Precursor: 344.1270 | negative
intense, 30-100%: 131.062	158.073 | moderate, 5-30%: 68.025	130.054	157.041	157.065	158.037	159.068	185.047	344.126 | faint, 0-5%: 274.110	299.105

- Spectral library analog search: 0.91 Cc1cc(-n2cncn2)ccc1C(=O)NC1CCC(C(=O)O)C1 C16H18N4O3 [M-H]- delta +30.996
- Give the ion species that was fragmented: [M-H]-
- State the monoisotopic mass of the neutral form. 345.1338
- Elemental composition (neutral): C18H15N7O
- Identify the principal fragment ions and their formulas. 185.047 C9H5N4O-, 159.068 C8H7N4-, 158.073 C9H8N3-, 157.041 C9H5N2O-, 68.025 C2H2N3-
- Rings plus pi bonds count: 15
- Structural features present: amide, benzene ring
- Name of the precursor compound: 2-methyl-4-(1H-1,2,4-triazol-1-yl)-N-[4-(2H-1,2,3-triazol-2-yl)phenyl]benzamide
- Molecular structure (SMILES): Cc1cc(-n2cncn2)ccc1C(=O)Nc1ccc(-n2nccn2)cc1
- Which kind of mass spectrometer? Bruker timsTOF Pro 2
- Energy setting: 40 eV
- Collision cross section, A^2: 188.7
